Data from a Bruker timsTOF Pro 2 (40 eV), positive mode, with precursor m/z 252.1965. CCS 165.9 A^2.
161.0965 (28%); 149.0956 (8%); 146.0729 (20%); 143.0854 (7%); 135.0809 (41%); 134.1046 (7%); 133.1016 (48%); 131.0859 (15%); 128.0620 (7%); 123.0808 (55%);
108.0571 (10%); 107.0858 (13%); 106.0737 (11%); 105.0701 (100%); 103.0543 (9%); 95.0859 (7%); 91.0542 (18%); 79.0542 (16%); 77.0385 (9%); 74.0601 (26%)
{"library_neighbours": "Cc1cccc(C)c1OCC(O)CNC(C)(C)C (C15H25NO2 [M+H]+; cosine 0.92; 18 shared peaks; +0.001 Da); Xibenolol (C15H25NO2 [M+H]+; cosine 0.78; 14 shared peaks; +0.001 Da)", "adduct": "[M+H]+", "neutral_mass": "251.1885", "formula": "C15H25NO2", "precursor_ion": "C15H26NO2+", "smiles": "Cc1cc(C)cc(OCC(O)CNC(C)(C)C)c1"}
